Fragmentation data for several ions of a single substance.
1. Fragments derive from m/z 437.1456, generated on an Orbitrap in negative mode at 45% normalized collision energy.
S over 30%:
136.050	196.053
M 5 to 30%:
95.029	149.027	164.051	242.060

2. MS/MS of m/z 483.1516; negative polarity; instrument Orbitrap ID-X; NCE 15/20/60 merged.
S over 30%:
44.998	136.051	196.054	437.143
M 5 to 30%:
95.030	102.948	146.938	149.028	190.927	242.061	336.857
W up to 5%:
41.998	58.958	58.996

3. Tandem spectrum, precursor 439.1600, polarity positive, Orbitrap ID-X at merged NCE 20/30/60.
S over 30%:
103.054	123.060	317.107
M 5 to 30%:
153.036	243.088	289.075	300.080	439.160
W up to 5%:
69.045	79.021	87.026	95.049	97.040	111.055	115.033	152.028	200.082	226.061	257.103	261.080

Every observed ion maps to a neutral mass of 438.1529 from 437.1456 as [M-H]-, 438.1534 from 483.1516 as [M+HCOO]-, 438.1527 from 439.1600 as [M+H]+.
Formula: C23H23FN4O2S
Fragments: from the [M+HCOO]- precursor, 437.143 C23H22FN4O2S-; 196.054 C8H10N3OS-; 136.051 C6H6N3O-; 95.030 C6H4F-
Class: Benzenoids > Benzene and substituted derivatives > Benzoic acids and derivatives
Smiles: CC(NC(=O)c1ccc(Oc2nccnc2N2CCSCC2)cc1)c1ccc(F)cc1
